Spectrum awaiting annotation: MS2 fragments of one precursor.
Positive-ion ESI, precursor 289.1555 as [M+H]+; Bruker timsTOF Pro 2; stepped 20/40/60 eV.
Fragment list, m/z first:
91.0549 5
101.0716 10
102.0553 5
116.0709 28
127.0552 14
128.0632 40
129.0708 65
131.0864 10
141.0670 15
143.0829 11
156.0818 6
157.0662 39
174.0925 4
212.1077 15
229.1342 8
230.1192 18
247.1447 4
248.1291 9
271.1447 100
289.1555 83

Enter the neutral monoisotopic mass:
288.1474
Identify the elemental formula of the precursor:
C16H21N2O3+
What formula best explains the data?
C16H20N2O3
List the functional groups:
amide, alcohol, benzene ring
Predicted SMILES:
CC(=O)N1CC(NC(=O)C2(O)CCc3ccccc3C2)C1
